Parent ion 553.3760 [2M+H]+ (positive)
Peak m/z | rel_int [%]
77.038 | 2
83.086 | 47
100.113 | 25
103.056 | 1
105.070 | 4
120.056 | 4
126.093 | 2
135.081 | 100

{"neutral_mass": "276.1838", "formula": "C16H24N2O2", "smiles": "c1cc(CNC(=O)NCC2CC2(C)C)cc(OC)c1C", "instrument": "Bruker timsTOF Pro 2", "collision_energy": "60 eV", "ccs": "247.0"}
